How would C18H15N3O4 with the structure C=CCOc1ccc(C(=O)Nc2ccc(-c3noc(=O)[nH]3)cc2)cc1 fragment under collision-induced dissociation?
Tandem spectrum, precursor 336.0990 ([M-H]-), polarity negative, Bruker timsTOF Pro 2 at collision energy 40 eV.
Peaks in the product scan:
175.039:100 251.047:19 131.049:5[C9H7O-] 133.066:2[C9H9O-]
